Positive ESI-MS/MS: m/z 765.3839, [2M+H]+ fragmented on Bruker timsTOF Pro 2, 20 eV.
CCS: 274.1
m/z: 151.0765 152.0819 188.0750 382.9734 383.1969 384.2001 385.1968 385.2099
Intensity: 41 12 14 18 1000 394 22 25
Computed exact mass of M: 382.1893. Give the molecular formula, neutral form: C22H26N2O4. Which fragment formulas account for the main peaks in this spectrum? 383.1969 C22H27N2O4+, 151.0765 C9H11O2+. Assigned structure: CCN(Cc1ccc(OC)c(OC)c1)C(=O)c1ccc2c(c1)CCCC(=O)N2.
